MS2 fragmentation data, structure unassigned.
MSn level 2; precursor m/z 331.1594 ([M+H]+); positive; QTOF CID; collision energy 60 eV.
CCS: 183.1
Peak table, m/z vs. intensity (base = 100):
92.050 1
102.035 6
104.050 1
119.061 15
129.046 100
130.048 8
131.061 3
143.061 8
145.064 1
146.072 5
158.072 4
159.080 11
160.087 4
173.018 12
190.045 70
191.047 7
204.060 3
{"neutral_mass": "330.1514", "precursor_ion": "C17H23N4OS+", "fragments": "190.045 C9H8N3S+; 173.018 C9H5N2S+; 146.072 C8H8N3+; 143.061 C9H7N2+; 129.046 C8H5N2+", "formula": "C17H22N4OS", "smiles": "C1CCC(NC(=O)CSCc2nc(N)c3ccccc3n2)CC1"}
